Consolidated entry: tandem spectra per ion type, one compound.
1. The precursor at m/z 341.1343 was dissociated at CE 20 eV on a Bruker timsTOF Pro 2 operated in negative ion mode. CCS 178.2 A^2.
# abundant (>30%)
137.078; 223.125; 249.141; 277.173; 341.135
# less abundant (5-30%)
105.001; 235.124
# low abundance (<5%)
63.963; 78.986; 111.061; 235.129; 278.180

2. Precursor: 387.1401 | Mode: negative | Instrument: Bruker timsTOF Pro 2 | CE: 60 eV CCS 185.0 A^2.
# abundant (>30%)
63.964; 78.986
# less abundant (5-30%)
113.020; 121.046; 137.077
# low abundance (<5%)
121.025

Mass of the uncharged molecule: 342.1416 from 341.1343 as [M-H]-, 342.1419 from 387.1401 as [M+HCOO]-.
What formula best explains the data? C16H23FN2O3S
Note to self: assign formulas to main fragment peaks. from the [M-H]- precursor, 277.173 C16H22FN2O-; 249.141 C14H18FN2O-; 223.125 C12H16FN2O-; 137.078 C9H10F-; 105.001 C3H5O2S-
Which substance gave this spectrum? N-[2-(1,1-dioxo-1lambda6-thiomorpholin-4-yl)ethyl]-2-(4-fluorophenyl)butanamide
Structure, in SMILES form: CCC(C(=O)NCCN1CCS(=O)(=O)CC1)c1ccc(F)cc1
